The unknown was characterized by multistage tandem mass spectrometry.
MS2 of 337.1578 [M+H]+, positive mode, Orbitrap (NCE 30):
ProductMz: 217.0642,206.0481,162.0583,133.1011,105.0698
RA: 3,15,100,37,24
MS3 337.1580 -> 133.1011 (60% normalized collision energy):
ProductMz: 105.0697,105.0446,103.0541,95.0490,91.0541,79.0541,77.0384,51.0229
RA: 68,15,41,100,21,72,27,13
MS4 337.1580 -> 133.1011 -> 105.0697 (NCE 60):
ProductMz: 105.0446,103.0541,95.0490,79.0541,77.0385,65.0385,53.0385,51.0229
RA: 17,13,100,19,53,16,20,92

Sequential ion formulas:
C17H25N2O3S+ -(C7H12N2O3S)-> C10H13+ -(C2H4)-> C8H9+
formula	C17H24N2O3S
smiles	CC(C)c1ccccc1CNC(=O)N1CC2CCS(=O)(=O)C2C1
